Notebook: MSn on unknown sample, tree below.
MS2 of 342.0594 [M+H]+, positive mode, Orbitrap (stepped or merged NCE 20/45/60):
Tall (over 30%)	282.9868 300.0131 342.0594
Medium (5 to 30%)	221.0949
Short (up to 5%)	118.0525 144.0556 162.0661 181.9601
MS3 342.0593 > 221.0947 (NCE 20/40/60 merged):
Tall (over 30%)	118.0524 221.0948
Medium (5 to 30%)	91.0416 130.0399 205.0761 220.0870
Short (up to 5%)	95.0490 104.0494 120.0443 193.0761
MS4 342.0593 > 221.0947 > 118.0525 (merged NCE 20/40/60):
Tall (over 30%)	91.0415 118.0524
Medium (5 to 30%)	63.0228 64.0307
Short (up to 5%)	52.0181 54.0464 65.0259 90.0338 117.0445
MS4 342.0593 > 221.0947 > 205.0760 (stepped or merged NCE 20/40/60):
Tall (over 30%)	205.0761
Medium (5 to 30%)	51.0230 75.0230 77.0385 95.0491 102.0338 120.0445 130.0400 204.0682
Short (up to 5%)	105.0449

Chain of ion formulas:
C17H17BrN3+ -(C3H6Br)-> C14H11N3+ -(H2N)-> C14H9N2+
Deduce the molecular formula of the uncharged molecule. C17H16BrN3. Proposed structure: CC(C)Nc1nc(-c2ccc(Br)cc2)nc2ccccc12. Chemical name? 2-(4-bromophenyl)-N-isopropyl-4-quinazolinamine.
